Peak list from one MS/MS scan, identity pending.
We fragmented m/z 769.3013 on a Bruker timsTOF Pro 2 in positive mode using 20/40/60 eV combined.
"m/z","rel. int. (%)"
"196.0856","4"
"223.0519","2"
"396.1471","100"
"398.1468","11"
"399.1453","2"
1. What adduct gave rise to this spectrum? [2M+Na]+
2. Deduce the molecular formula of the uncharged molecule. C18H23N5O2S
3. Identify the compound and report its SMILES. c1(-n2c(C)nnc2SCC(=O)N2CCN(C(C)=O)CC2)ccccc1C
